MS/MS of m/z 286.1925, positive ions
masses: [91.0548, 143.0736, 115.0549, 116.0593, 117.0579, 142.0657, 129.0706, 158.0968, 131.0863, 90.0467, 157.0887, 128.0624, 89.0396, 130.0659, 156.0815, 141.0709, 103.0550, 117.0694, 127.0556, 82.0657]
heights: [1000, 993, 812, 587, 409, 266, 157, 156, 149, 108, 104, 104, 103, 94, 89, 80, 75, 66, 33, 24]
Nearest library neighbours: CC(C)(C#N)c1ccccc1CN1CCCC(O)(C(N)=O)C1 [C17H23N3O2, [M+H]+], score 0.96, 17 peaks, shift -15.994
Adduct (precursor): [M+H]+
Give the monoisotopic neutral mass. 285.1841
Molecular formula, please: C17H23N3O
Structure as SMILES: C1C(C(N)=O)C(C)CN1Cc1ccccc1C(C)(C)C#N
MS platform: Bruker timsTOF Pro 2
Collision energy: 60 eV
CCS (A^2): 166.3
